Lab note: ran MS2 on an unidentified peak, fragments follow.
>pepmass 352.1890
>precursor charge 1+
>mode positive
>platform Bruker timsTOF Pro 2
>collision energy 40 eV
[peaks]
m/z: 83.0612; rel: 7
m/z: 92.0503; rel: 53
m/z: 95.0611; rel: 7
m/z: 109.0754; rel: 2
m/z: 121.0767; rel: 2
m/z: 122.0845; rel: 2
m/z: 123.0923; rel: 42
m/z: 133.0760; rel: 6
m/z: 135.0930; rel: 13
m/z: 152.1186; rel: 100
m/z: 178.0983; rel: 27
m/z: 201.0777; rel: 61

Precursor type [M+H]+; M(neutral) = 352.1890 - 1.0073 = 351.1817 Da.
How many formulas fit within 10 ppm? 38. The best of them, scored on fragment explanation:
C15H22FN7O2 -0.5 ppm, 100%
C18H21N7O +2.7 ppm, 100%
C13H21F4N7 +6.5 ppm, 100%
C17H25N3O5 +6.6 ppm, 100%
Product-ion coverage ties C18H21N7O with C13H21F4N7; formula assigned as C18H21N7O (+2.7 ppm, RDBE 12).
MS2 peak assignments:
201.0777 C10H9N4O+, loss of C8H13N3
178.0983 C9H12N3O+, loss of C9H10N4
152.1186 C8H14N3+, loss of C10H8N4O
135.0930 C8H11N2+, loss of C10H11N5O
133.0760 C8H9N2+, loss of C10H13N5O
123.0923 C7H11N2+, loss of C11H11N5O
95.0611 C5H7N2+, loss of C13H15N5O
92.0503 C6H6N+, loss of C12H16N6O
83.0612 C4H7N2+, loss of C14H15N5O
Each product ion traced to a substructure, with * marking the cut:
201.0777 *C(=O)Nc1ccn(Cc2ccncc2)n1
178.0983 *C(=O)N1CCC(c2nccn2C)C1
152.1186 *N1CCC(c2nccn2C)C1
135.0930 *CCC(C*)c1nccn1C
The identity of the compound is N(C(=O)N1CCC(c2nccn2C)C1)c1ccn(Cc2ccncc2)n1, formula C18H21N7O.
